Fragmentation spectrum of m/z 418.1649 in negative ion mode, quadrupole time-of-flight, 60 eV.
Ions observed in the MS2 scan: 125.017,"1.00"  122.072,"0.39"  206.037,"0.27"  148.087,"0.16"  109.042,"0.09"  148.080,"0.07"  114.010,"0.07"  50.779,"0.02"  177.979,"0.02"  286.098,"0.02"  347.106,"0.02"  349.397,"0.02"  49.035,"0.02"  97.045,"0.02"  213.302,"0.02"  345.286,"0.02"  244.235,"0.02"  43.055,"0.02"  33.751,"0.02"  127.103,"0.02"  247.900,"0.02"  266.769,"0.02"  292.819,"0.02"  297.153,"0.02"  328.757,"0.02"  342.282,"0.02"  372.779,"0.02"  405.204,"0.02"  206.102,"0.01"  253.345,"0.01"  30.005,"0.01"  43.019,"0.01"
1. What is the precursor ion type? [M+HCOO]-
2. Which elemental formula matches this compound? C19H24ClN5O
3. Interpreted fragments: 206.037 C11H9ClNO-; 148.087 C8H10N3-; 125.017 C7H6Cl-; 122.072 C6H8N3-
4. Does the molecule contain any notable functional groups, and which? urea, benzene ring, aryl chloride
5. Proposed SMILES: CC(NC(=O)NC1CCCc2ccc(Cl)cc21)c1nnc2n1CCCC2
